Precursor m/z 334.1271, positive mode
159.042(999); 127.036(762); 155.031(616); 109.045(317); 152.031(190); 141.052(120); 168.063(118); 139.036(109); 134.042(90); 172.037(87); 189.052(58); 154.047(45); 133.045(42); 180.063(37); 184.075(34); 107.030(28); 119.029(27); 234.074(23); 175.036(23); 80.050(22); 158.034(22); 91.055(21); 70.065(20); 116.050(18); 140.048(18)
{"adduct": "[M+H]+", "neutral_mass": "333.1188", "formula": "C15H18F3NO4", "fragments": "159.042 C8H6F3+, 155.031 C8H5F2O+, 127.036 C7H5F2+", "smiles": "COC(C(=O)N1CC(O)CC1CO)c1ccccc1C(F)(F)F", "instrument": "Bruker timsTOF Pro 2", "collision_energy": "60 eV"}
